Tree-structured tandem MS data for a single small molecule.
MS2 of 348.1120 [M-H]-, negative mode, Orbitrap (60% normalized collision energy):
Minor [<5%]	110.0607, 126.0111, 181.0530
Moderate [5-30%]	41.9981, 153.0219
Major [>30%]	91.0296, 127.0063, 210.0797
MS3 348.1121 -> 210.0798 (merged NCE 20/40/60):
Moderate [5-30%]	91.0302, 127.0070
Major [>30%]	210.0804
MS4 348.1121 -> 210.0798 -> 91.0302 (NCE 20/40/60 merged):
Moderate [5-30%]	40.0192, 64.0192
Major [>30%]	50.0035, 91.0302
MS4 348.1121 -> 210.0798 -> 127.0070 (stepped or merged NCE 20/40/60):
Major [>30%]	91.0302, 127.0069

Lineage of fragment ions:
C17H19ClN3O3- -(C7H6O3)-> C10H13ClN3- -(C5H10ClN)-> C5H3N2-
C17H19ClN3O3- -(C7H6O3)-> C10H13ClN3- -(C5H9N)-> C5H4ClN2-
Formula	C17H20ClN3O3
Smiles	O=C(O)C1(C(=O)N2CCC(Nc3ncccc3Cl)CC2)CC=CC1
